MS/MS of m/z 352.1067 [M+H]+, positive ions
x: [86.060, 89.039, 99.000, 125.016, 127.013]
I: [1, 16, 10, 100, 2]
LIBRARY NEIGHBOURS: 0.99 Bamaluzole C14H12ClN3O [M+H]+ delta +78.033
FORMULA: C16H18ClN3O4
FRAGMENTS: 125.016 C7H6Cl+; 89.039 C7H5+
SMILES: Cc1noc(C2CC(O)CN2C(=O)COCc2ccccc2Cl)n1
NAME: 2-[(2-chlorophenyl)methoxy]-1-[(2R,4S)-4-hydroxy-2-(3-methyl-1,2,4-oxadiazol-5-yl)pyrrolidin-1-yl]ethan-1-one
INSTRUMENT: Bruker timsTOF Pro 2
COLLISION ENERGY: 60 eV
CCS: 177.3
